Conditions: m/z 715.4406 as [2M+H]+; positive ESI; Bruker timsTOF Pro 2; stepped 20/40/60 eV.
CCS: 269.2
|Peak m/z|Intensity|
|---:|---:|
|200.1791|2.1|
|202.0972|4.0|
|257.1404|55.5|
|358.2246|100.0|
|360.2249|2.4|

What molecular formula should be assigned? C19H27N5O2. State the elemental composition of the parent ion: C38H55N10O4+. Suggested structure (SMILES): CCN(CC)C(=O)CN1CCN(C(=O)c2n[nH]c3ccc(C)cc23)CC1.
